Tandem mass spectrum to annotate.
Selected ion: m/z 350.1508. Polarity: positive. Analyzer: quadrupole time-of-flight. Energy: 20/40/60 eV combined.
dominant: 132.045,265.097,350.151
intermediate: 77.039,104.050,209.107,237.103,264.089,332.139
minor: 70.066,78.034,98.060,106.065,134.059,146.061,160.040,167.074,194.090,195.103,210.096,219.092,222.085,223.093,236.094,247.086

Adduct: [M+H]+
Neutral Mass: 349.1426
Precursor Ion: C20H20N3O3+
Fragments: 332.139 C20H18N3O2+, 265.097 C16H13N2O2+, 264.089 C16H12N2O2+, 237.103 C15H13N2O+, 209.107 C14H13N2+, 132.045 C8H6NO+, 104.050 C7H6N+, 77.039 C6H5+
Neutral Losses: H2O (water) to 332.139
Diagnostic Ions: 77.039 = phenyl
Formula: C20H19N3O3
Rdbe: 13
Groups: amide, lactam, benzene ring, pyridine, furan
Smiles: Cc1ccc2oc(C(=O)Nc3cccc(CN4CCCC4=O)c3)cc2n1
